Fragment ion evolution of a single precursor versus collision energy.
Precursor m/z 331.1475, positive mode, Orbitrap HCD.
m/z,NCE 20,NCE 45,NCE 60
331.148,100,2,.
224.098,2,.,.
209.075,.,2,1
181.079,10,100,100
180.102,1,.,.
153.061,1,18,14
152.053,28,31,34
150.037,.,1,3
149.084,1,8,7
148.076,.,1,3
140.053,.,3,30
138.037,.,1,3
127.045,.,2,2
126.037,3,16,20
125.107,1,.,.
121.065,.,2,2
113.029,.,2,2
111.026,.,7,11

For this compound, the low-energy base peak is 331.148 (C18H23N2O2S+) and the high-energy base peak is 181.079 (C9H13N2S+).
ADDUCT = [M+H]+
FORMULA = C18H22N2O2S
SMILES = Cc1cccc(OCC(=O)N(C)C2CCCc3nc(C)sc32)c1
